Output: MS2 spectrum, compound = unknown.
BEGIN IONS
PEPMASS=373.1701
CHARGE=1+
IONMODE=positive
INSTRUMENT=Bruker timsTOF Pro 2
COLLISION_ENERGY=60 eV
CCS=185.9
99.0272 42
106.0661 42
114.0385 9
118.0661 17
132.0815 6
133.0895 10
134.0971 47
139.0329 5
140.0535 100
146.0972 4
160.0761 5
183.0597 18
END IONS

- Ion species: [M+H]+
- Best-fit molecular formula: C19H24N4O2S
- SMILES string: Cc1nc(C)c(C(C)NC(=O)NCC(=O)N2CCCc3ccccc32)s1
